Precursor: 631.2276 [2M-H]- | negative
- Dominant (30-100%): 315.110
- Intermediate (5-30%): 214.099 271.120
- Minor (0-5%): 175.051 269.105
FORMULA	C15H16N4O4
SMILES	Cc1cc(C(=O)Nc2ccc(C(=O)NCC(=O)O)cc2)n(C)n1
NAME	2-{[4-(1,3-dimethyl-1H-pyrazole-5-amido)phenyl]formamido}acetic acid
INSTRUMENT	Bruker timsTOF Pro 2
COLLISION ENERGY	stepped 20/40/60 eV
CCS	250.2
